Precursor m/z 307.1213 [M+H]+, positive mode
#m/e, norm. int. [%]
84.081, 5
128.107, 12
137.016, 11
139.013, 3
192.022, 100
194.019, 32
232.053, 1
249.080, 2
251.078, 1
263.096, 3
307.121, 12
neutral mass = 306.1135
formula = C16H19ClN2O2
fragments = 192.022 C10H7ClNO+; 128.107 C7H14NO+; 84.081 C5H10N+
smiles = OCCCN(Cc1ncc(-c2ccc(Cl)cc2)o1)C1CC1
instrument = Bruker timsTOF Pro 2
collision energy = 20 eV
ccs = 175.2
